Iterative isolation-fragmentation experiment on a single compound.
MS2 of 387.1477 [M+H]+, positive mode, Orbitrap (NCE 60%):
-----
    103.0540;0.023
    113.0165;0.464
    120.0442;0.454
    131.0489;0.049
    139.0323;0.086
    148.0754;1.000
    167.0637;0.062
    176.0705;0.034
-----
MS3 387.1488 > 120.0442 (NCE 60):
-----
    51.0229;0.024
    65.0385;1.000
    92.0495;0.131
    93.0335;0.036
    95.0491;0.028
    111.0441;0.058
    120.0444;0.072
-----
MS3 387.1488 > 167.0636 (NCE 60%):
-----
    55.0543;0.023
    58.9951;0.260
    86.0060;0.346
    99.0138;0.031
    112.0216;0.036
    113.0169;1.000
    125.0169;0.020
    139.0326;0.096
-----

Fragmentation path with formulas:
C19H23N4O3S+ -(C12H17N3O2S)-> C7H6NO+
C19H23N4O3S+ -(C11H12N2O3)-> C8H11N2S+
Anyone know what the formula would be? C19H22N4O3S. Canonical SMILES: CC1Oc2ccccc2N(CC(=O)NC2CCN(c3nccs3)CC2)C1=O.
